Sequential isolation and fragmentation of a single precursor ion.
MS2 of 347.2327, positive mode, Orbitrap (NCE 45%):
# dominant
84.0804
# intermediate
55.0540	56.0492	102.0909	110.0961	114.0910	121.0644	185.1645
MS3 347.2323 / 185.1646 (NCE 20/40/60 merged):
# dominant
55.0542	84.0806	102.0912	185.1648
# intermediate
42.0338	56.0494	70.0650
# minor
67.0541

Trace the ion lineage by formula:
C20H31N2O3+, minus C10H10O2 gives C10H21N2O+
1. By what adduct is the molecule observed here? [M+H]+
2. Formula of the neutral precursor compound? C20H30N2O3
3. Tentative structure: COc1ccc(CCC(=O)N2CCC(N3CCC(OC)C3)CC2)cc1
